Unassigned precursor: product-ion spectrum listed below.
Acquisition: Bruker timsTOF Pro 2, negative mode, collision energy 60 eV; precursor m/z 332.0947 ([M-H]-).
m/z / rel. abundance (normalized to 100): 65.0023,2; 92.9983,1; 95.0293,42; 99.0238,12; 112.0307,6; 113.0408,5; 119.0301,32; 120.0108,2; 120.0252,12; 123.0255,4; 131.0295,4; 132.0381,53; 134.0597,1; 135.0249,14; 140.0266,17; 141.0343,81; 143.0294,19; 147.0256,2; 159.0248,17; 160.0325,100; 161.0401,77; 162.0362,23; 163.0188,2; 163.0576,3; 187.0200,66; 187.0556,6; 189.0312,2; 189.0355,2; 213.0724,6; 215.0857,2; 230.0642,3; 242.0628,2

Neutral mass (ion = [M-H]-): 332.0947 + 1.0073 = 333.1020 Da.
Even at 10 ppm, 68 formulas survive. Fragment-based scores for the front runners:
C10H16FN7O3S +0.1 ppm, 100%
C18H12FN5O -1.8 ppm, 99%
C17H16FNO5 +2.2 ppm, 98%
C15H13F2N5O2 -5.3 ppm, 100%
C17H16FNO5 or C15H13F2N5O2? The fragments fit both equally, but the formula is C17H16FNO5 (+2.2 ppm, RDBE 10).
Key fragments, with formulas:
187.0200 C11H4FO2-, loss of C6H11NO3
160.0325 C10H5FO-, loss of C7H10NO4
159.0248 C10H4FO-, loss of C7H11NO4
143.0294 C10H4F-, loss of C7H11NO5
141.0343 C10H5O-, loss of C7H10FNO4
140.0266 C10H4O-, loss of C7H11FNO4
132.0381 C9H5F-, loss of C8H10NO5
112.0307 C9H4-, loss of C8H11FNO5
95.0293 C6H4F-, loss of C11H11NO5
Which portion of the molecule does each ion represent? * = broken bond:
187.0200 *C(=O)c1ccc(-c2ccc(F)cc2)o1
160.0325 *c1ccc(-c2ccc(F)cc2)o1
159.0248 *c1ccc(-c2ccc(F)cc2)o1
141.0343 *c1ccc(-c2ccc(*)o2)cc1
The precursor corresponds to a C17H16FNO5 species with structure O=C(NC1(C(=O)O)CCOCC1)c1ccc(-c2ccc(F)cc2)o1.
